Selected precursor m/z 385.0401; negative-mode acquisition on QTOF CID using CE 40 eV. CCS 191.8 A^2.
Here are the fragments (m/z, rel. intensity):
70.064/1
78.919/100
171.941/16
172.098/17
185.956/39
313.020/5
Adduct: [M-H]-
Neutral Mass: 386.0477
Formula: C15H19BrN2O5
Precursor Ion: C15H18BrN2O5-
Groups: carboxylic acid, amide, pyridine, aryl bromide
Smiles: O=C(O)CCN(CC1CCCO1)C(=O)Cn1cc(Br)ccc1=O
